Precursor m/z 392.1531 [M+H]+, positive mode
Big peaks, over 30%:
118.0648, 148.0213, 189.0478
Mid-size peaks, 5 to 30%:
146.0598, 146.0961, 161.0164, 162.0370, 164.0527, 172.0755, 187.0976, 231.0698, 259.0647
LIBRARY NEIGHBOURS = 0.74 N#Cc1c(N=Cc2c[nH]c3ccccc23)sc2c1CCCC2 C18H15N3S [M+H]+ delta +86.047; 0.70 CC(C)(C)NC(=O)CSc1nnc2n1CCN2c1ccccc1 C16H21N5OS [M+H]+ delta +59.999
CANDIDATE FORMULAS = C14H31Cl2N3O3S (-1.3 ppm), C11H25ClF2N7O2P (-1.5 ppm), C21H21N5OS (-2.2 ppm), C22H22N3O2P (+2.2 ppm), C15H32Cl2NO4P (+3.1 ppm); 52 CHNOPSFCl formulas within 5 ppm
FORMULA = C21H21N5OS
FRAGMENTS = 259.0647 C12H11N4OS+, 187.0976 C10H11N4+, 162.0370 C9H8NS+, 148.0213 C8H6NS+, 118.0648 C8H8N+
SMILES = c1cccc2c1N(C(=O)CSc1nnc3n1CCN3c1ccccc1)CCC2
INSTRUMENT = Orbitrap ID-X
COLLISION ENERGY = 60% (normalized)
